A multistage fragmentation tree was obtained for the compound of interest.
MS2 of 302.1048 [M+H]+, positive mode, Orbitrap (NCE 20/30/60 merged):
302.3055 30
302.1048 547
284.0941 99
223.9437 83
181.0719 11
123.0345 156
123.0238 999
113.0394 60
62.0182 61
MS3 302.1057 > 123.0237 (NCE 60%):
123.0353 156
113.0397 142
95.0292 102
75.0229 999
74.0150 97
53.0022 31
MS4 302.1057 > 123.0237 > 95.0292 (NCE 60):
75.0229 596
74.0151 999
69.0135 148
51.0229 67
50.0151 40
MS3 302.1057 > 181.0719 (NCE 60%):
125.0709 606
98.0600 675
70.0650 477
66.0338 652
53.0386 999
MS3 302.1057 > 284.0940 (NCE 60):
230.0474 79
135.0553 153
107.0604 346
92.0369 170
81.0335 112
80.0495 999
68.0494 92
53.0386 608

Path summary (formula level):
C14H13FN5O2+ -(C7H9N5O)-> C7H4FO+ -(CO)-> C6H4F+
C14H13FN5O2+ -(H2O)-> C14H11FN5O+
{"formula": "C14H12FN5O2", "smiles": "Cc1nc2nc(NC(=O)c3ccccc3F)[nH]n2c(=O)c1C"}
